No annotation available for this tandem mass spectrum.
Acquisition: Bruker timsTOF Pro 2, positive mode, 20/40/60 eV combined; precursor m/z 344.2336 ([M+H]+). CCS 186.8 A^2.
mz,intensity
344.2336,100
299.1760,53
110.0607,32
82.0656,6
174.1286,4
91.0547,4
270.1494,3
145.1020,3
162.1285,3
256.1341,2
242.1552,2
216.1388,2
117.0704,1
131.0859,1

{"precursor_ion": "C20H30N3O2+", "neutral_losses": "C2H7N (dimethylamine or ethylamine) to 299.1760", "formula": "C20H29N3O2", "rdbe": "8", "smiles": "CN(C)CCN1CC(C(=O)N2CCC(Cc3ccccc3)C2)CC1=O"}
